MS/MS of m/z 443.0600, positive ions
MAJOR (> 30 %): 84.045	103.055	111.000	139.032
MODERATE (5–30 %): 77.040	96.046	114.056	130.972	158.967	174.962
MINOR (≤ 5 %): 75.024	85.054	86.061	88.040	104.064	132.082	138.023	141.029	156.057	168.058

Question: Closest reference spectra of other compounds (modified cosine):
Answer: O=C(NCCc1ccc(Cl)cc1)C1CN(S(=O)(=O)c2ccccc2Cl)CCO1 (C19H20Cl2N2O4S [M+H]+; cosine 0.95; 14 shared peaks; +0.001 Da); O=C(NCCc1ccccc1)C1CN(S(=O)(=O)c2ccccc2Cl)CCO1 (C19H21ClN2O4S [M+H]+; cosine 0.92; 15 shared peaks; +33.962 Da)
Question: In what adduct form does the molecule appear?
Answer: [M+H]+
Question: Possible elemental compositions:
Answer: C19H20Cl2N2O4S (+1.4 ppm), C14H19F5O6S2 (-3.6 ppm), C17H11ClF4N6O2 (-9.3 ppm); 374 CHNOPSFCl formulas within 10 ppm
Question: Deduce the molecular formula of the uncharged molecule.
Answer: C19H20Cl2N2O4S
Question: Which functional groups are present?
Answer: amide; sulfonamide; benzene ring; morpholine; aryl chloride
Question: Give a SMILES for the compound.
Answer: O=C(NCCc1ccccc1Cl)C1CN(S(=O)(=O)c2ccccc2Cl)CCO1
Question: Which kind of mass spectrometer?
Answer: Bruker timsTOF Pro 2
Question: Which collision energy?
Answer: 60 eV
Question: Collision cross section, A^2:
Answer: 192.8
